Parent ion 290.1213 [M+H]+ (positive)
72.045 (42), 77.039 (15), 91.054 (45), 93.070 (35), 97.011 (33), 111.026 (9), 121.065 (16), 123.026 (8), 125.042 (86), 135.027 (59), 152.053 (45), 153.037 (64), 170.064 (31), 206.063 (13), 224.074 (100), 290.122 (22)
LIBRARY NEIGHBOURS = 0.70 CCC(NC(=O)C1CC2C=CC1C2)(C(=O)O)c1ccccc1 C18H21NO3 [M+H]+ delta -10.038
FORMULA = C16H19NO2S
GROUPS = amide; thiophene
NAME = N-({4H,6H,7H-thieno[3,2-c]pyran-4-yl}methyl)bicyclo[2.2.1]hept-5-ene-2-carboxamide
SMILES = C1(C(=O)NCC2OCCc3sccc32)CC2C=CC1C2
INSTRUMENT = Bruker timsTOF Pro 2
COLLISION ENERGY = 20/40/60 eV combined
CCS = 162.5
